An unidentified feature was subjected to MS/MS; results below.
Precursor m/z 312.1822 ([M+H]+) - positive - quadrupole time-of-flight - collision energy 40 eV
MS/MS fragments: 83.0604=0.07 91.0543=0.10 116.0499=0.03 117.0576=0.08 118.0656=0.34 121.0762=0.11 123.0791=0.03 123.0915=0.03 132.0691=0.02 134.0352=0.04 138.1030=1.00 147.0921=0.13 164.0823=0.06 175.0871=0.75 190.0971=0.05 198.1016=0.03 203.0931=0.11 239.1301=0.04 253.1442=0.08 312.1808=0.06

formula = C17H21N5O
smiles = CCc1nc(C)cc(NC2CC(=O)N(C)C2c2cccnc2)n1
